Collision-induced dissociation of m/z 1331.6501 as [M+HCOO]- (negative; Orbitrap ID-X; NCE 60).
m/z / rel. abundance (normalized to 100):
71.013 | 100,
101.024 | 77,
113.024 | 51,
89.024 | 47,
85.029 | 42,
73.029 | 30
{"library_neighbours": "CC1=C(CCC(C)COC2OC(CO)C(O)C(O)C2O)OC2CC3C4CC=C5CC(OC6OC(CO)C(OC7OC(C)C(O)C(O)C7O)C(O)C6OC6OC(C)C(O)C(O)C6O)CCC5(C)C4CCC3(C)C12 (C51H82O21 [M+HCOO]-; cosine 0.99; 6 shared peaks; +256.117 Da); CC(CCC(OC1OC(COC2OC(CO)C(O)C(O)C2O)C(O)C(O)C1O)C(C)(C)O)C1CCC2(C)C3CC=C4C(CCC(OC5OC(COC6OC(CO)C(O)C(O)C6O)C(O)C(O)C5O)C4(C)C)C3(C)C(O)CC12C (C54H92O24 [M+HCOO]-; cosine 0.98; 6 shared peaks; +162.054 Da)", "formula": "C60H102O29", "class": "Steroids and steroid derivatives / Steroidal glycosides", "name": "Mogroside V", "smiles": "CC(CCC(OC1OC(COC2OC(CO)C(O)C(O)C2O)C(O)C(O)C1OC1OC(CO)C(O)C(O)C1O)C(C)(C)O)C1CCC2(C)C3CC=C4C(CCC(OC5OC(COC6OC(CO)C(O)C(O)C6O)C(O)C(O)C5O)C4(C)C)C3(C)C(O)CC12C", "reported_from": "Siraitia grosvenorii, Siraitia siamensis"}
